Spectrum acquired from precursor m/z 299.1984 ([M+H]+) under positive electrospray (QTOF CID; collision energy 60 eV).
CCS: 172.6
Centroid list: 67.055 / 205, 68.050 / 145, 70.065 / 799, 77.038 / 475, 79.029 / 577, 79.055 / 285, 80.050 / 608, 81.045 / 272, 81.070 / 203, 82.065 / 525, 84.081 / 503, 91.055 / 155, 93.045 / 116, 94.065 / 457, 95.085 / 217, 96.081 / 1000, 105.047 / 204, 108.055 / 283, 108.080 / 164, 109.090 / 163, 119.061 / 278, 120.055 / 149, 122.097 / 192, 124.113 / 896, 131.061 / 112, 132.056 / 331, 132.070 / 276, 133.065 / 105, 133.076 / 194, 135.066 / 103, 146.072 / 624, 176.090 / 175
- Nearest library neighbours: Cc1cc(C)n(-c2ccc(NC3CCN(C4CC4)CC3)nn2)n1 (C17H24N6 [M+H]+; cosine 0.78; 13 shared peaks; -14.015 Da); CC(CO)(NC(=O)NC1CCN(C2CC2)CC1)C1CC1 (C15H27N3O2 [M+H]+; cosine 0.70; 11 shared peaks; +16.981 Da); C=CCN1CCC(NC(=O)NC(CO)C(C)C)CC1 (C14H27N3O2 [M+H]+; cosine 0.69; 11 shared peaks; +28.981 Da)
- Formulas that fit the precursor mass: C16H22N6 (+1.8 ppm), C15H27ClN4 (-4.4 ppm), C9H27N6O3P (+9.7 ppm); 16 CHNOPSFCl formulas within 10 ppm
- What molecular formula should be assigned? C16H22N6
- Annotate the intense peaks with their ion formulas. 146.072 C8H8N3+, 124.113 C8H14N+, 96.081 C6H10N+, 80.050 C5H6N+, 70.065 C4H8N+
- Neutral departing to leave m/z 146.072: C8H15N3
- Please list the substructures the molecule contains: tertiary amine, piperidine, pyrazole
- Structure, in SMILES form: Cc1ccn(-c2ccc(NC3CCN(C4CC4)CC3)nn2)n1
- Can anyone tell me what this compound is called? N-(1-cyclopropylpiperidin-4-yl)-6-(3-methyl-1H-pyrazol-1-yl)pyridazin-3-amine
